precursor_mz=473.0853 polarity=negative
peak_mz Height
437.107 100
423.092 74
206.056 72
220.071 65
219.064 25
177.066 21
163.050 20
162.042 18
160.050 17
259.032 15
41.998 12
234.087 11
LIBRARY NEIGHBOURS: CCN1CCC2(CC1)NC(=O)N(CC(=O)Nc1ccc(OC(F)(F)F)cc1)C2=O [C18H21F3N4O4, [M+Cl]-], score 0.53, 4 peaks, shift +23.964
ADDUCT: [M+Cl]-
CANDIDATE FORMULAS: C17H26Cl2FN4O2P (+1.0 ppm), C14H23N4O10P (+1.6 ppm), C19H17F3N4O5 (+1.8 ppm), C14H28Cl2N2O9 (-2.9 ppm), C12H20ClF5N8S (+4.3 ppm); 141 CHNOPSFCl formulas within 5 ppm
FORMULA: C19H17F3N4O5
PRECURSOR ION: C19H17ClF3N4O5-
NEUTRAL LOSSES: ClH (hydrogen chloride) to 437.107
DIAGNOSTIC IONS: 41.998 = cyanate
GROUPS: amide, methoxy, benzene ring, pyridine, pyrimidine, trifluoromethyl
SMILES: COc1c(C)cnc2c1c(=O)n(CC(=O)Nc1ccc(OC(F)(F)F)cc1)c(=O)n2C
INSTRUMENT: Orbitrap ID-X
COLLISION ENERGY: merged NCE 15/20/60
